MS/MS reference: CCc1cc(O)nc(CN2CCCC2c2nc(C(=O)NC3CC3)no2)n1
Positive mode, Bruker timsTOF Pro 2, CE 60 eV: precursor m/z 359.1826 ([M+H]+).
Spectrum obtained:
strong (>30%): 82.065 138.079 206.129
medium (5-30%): 68.050 69.057 98.060 109.076 125.071
weak (<5%): 80.049 110.060 137.070 151.087 177.103
